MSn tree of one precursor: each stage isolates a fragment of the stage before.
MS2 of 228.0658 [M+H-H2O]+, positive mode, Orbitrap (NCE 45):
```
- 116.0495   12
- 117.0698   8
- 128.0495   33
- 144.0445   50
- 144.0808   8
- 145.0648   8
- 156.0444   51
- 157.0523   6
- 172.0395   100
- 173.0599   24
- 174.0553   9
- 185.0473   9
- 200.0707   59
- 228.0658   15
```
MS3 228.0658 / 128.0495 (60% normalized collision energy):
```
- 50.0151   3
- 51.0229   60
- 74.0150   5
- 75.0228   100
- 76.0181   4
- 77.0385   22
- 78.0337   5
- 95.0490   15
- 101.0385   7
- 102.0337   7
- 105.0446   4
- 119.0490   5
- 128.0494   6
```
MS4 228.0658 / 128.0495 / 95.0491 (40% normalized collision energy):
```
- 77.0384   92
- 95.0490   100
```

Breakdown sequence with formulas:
C13H10NO3+, minus C4H4O3 gives C9H6N+
{"formula": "C13H11NO4", "smiles": "O=C(O)c1c[nH]cc1-c1ccc2c(c1)OCCO2", "name": "4-(2,3-dihydro-1,4-benzodioxin-6-yl)-1H-pyrrole-3-carboxylic acid"}
